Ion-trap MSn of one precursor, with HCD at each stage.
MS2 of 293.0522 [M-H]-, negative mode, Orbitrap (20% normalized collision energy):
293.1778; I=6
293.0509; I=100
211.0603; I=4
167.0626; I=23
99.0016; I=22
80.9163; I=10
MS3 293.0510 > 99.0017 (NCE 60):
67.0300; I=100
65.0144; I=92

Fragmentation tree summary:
C14H14ClN2OS- -(C11H11ClO)-> C3H3N2S-
formula: C14H15ClN2OS
class: Benzene and substituted derivatives / Phenylacetamides
name: 4-CMTB
smiles: CC(C)C(C(=O)Nc1nccs1)c1ccc(Cl)cc1
